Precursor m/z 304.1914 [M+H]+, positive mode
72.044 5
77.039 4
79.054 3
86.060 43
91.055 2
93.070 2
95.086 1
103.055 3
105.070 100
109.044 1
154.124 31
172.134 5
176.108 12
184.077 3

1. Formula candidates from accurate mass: C18H25NO3 (+2.2 ppm), C13H26ClN5O (+5.1 ppm), C12H26N5O2P (+5.6 ppm), C16H22FN5 (-5.9 ppm), C13H23F2N5O (-9.7 ppm); 12 CHNOPSFCl formulas within 10 ppm
2. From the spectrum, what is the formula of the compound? C18H25NO3
3. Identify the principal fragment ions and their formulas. 176.108 C11H14NO+; 172.134 C9H18NO2+; 154.124 C9H16NO+; 105.070 C8H9+; 86.060 C4H8NO+; 79.054 C6H7+; 77.039 C6H5+; 72.044 C3H6NO+
4. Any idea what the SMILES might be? Cc1ccccc1CC(=O)N1CCOCC1C1CCCC1O
5. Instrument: Bruker timsTOF Pro 2
6. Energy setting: 40 eV
7. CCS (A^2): 170.2
